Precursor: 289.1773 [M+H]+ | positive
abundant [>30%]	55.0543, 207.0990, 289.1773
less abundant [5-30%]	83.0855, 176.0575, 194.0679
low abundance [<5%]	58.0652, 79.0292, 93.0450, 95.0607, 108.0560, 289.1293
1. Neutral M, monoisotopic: 288.1699
2. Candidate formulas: C16H23F3O (-0.3 ppm), C14H20N6O (+0.6 ppm), C14H28N2S2 (+2.2 ppm), C11H21FN6O2 (-3.4 ppm), C19H22F2 (+3.7 ppm); 6 CHNOPSFCl formulas within 5 ppm
3. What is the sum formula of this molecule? C14H20N6O
4. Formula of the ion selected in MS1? C14H21N6O+
5. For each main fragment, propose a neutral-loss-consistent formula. 207.0990 C8H11N6O+, 176.0575 C7H6N5O+, 83.0855 C6H11+, 55.0543 C4H7+
6. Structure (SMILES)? CN(C(=O)c1n[nH]nc1-c1ccnn1C)C1CC(C)(C)C1
7. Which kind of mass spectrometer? Orbitrap ID-X
8. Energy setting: merged NCE 15/20/45/60
